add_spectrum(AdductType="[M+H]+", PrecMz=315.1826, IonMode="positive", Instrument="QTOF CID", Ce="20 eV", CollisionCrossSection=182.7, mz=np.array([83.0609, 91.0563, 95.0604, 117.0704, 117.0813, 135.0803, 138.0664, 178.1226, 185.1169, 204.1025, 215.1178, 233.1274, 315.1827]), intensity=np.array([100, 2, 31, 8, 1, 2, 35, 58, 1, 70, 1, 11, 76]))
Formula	C17H22N4O2
Smiles	Cn1cc(CNC(=O)N2CCOC(Cc3ccccc3)C2)cn1
